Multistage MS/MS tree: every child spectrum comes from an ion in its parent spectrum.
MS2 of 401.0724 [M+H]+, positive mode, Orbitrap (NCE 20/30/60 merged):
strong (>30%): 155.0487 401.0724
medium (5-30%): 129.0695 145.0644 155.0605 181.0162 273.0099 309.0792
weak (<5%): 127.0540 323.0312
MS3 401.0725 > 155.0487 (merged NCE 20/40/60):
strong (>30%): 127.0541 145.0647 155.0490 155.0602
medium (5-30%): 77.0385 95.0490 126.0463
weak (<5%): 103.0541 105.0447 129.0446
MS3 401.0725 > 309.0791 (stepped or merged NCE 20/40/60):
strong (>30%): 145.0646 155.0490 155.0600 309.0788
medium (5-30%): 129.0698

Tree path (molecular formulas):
C20H18ClN2O3S+ -(C2H4O2S)-> C18H14ClN2O+
What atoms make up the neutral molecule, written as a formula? C20H17ClN2O3S. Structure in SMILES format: O=C(Nc1ccc(Cl)c(N2CCCS2(=O)=O)c1)c1cccc2ccccc12.
